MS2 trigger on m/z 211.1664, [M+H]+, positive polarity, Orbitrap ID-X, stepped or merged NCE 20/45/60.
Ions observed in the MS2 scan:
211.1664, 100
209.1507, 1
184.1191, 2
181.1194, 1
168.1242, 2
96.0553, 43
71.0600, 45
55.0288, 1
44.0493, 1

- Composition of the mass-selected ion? C9H19N6+
- Suggest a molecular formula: C9H18N6
- Best-matching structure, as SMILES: CN(C)c1nc(N(C)C)nc(N(C)C)n1
- Structure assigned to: altretamine
